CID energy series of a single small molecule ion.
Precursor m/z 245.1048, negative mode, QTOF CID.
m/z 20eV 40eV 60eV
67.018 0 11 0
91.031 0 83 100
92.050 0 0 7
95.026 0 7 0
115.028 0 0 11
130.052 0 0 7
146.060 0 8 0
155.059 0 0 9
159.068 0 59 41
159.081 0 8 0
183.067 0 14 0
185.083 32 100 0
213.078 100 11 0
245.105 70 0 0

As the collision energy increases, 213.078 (C11H9N4O-) gives way to 91.031 (C5H3N2-) as the dominant ion.
Adduct: [M-H]-
Formula: C12H14N4O2
Smiles: COC(=O)C1CCn2c(nnc2-c2ccc[nH]2)C1
